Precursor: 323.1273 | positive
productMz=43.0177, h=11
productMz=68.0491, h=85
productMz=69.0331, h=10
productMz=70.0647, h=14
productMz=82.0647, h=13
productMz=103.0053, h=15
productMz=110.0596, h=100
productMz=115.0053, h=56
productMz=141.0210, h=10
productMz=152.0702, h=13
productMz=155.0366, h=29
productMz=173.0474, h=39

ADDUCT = [M+H]+
NEUTRAL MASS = 322.1197
FORMULA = C15H19ClN4O2
SMILES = C(C1CN(C(=O)CCc2c(C)noc2C)C1)n1cc(Cl)cn1
INSTRUMENT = Orbitrap ID-X
COLLISION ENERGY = 60% (normalized)
